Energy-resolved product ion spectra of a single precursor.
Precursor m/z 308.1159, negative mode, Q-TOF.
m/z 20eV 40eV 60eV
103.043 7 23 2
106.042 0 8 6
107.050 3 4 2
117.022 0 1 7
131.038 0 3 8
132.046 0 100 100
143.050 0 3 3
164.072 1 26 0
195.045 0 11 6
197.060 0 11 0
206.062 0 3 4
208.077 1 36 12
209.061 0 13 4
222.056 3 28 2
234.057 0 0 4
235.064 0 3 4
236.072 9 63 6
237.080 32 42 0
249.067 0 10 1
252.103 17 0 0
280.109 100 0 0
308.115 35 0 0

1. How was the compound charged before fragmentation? [M-H]-
2. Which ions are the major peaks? 222.056 C14H8NO2-, 209.061 C14H9O2-, 208.077 C14H10NO-, 164.072 C9H10NO2-, 132.046 C8H6NO-, 103.043 C7H5N-
3. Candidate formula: C16H15N5O2
4. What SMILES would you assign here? COc1ccc(C(=O)Nc2cccc(-c3nnn[nH]3)c2)c(C)c1
